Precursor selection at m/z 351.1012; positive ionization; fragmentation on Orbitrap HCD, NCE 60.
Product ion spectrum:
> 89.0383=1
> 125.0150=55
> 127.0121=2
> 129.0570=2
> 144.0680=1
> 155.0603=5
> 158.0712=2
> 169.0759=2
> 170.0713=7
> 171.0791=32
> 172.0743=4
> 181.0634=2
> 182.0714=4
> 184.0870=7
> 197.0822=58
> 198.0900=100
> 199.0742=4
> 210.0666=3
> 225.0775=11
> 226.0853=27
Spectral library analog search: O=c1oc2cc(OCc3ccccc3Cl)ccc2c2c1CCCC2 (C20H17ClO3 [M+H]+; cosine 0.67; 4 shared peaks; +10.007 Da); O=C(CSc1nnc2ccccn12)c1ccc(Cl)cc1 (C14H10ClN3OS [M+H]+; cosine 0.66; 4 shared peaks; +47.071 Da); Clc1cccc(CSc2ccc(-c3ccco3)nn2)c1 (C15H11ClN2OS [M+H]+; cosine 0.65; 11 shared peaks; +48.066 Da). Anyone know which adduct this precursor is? [M+H]+. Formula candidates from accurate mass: C19H15ClN4O (+1.4 ppm), C17H11FN6O2 (+3.3 ppm), C9H21ClF2N6S2 (+3.9 ppm), C14H23O6PS (-3.9 ppm), C12H17F2N4O4P (-4.6 ppm); 59 CHNOPSFCl formulas within 5 ppm. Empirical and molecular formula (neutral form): C19H15ClN4O. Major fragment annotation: 226.0853 C12H10N4O+; 225.0775 C12H9N4O+; 198.0900 C11H10N4+; 197.0822 C11H9N4+; 125.0150 C7H6Cl+. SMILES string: Nc1n[nH]c2cc(-c3ccc(=O)n(Cc4cccc(Cl)c4)c3)ccc12.
